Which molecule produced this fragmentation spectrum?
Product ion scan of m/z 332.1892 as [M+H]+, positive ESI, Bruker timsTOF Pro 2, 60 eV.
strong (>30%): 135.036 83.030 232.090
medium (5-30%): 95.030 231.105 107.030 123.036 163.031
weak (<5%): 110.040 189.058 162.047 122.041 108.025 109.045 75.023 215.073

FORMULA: C17H22FN5O
SMILES: CC(C)c1nc(C(=O)N2CCCNCC2)nn1-c1ccccc1F
NAME: 1-[1-(2-fluorophenyl)-5-(propan-2-yl)-1H-1,2,4-triazole-3-carbonyl]-1,4-diazepane
